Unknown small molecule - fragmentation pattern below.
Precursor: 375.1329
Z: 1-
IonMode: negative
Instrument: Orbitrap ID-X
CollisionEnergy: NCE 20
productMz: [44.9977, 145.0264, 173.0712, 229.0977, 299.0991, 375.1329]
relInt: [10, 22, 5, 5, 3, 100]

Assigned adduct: [M-H]-. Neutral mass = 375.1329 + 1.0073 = 376.1402 Da.
Only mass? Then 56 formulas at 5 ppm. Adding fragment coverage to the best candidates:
C20H19F3N2O2 +0.8 ppm, 100%
C18H16N8O2 +1.5 ppm, 100%
C15H17FN8O3 -1.6 ppm, 100%
Both C20H19F3N2O2 and C18H16N8O2 account for the product ions equally. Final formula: C20H19F3N2O2 (+0.8 ppm, RDBE 11).
Can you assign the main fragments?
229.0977 C13H13N2O2-, loss of C7H5F3
173.0712 C10H9N2O-, loss of C10H9F3O
145.0264 C7H4F3-, loss of C13H14N2O2
These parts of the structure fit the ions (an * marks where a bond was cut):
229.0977 *C(=O)Nc1ccc(N2CCCCC2=O)c(C)c1
145.0264 *c1ccccc1C(F)(F)F
These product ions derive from Cc1cc(NC(=O)c2ccccc2C(F)(F)F)ccc1N1CCCCC1=O, molecular formula C20H19F3N2O2.
